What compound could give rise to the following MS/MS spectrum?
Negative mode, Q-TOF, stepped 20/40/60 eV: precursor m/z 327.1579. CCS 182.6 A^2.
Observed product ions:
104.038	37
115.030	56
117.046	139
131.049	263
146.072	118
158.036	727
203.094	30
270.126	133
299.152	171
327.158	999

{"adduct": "[M-H]-", "formula": "C16H20N6O2", "smiles": "Cn1nnnc1-c1cccc(NC(=O)CN2CCCCCC2=O)c1", "name": "N-[3-(1-methyl-1H-1,2,3,4-tetrazol-5-yl)phenyl]-2-(2-oxoazepan-1-yl)acetamide"}
